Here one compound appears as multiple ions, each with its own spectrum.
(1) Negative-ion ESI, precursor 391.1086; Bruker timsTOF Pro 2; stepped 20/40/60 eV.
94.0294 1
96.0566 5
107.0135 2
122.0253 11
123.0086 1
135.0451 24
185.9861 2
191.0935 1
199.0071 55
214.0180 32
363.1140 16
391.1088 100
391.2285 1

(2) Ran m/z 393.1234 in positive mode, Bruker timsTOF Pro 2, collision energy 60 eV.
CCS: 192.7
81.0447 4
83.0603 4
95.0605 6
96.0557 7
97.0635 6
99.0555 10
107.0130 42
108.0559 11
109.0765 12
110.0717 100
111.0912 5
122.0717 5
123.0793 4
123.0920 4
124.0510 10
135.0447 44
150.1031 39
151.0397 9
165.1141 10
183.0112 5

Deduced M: 392.1159 from 391.1086 as [M-H]-, 392.1161 from 393.1234 as [M+H]+.
formula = C17H20N4O5S
fragments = from the [M-H]- precursor, 363.1140 C16H19N4O4S-; 214.0180 C8H8NO4S-; 199.0071 C8H7O4S-; 135.0451 C8H7O2-; 96.0566 C4H6N3-
smiles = Cn1nccc1N1CCCC(NS(=O)(=O)c2ccc3c(c2)OCCO3)C1=O
